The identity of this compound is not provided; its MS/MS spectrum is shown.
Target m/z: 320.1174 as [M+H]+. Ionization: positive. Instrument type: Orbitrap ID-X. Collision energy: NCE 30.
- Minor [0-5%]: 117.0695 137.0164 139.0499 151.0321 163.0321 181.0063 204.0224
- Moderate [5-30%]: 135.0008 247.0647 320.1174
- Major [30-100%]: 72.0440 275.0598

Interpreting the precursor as [M+H]+ gives M = 320.1174 - 1.0073, i.e. 319.1101 Da.
Formula: C14H17N5O2S, -0.5 ppm, RDBE 9 (one of 28 candidates at 5 ppm).
Fragment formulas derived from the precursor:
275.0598 C12H11N4O2S+, loss of dimethylamine or ethylamine (C2H7N)
247.0647 C11H11N4OS+, loss of C3H7NO
204.0224 C9H6N3OS+, loss of C5H12N2O
135.0008 C6H3N2S+, loss of C8H15N3O2
72.0440 C3H6NO+, loss of C11H12N4OS
For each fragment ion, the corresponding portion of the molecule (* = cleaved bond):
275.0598 *C(=O)N1CCN(C(=O)c2ncnc3ccsc23)CC1
247.0647 *N1CCN(C(=O)c2ncnc3ccsc23)CC1
135.0008 *c1ncnc2ccsc12
72.0440 *C(=O)N(C)C
Confirmed: CN(C)C(=O)N1CCN(C(=O)c2ncnc3ccsc23)CC1 (C14H17N5O2S).
